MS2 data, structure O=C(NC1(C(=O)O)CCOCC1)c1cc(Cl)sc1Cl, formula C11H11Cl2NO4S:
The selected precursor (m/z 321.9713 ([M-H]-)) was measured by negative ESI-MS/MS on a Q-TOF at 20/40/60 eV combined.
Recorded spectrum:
80.980 7 C4HS-; 104.980 6; 114.941 23 C4ClS-; 133.012 27; 163.022 19; 170.045 3 C7H8NO4-; 176.018 3; 211.994 14 C9H7ClNOS-; 242.004 7 C10H9ClNO2S-; 321.971 100 C11H10Cl2NO4S-
